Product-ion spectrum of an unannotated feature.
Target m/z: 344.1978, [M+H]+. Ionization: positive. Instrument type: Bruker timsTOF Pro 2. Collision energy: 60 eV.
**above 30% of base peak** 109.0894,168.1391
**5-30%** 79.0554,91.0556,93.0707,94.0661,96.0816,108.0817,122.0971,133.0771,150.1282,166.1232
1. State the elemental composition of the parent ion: C19H26N3O3+
2. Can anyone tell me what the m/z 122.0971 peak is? C8H12N+
3. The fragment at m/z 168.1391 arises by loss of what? C9H8N2O2
4. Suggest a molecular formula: C19H25N3O3
5. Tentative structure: O=C1CN(C(=O)CN2CCC(C3CCCO3)CC2)c2ccccc2N1
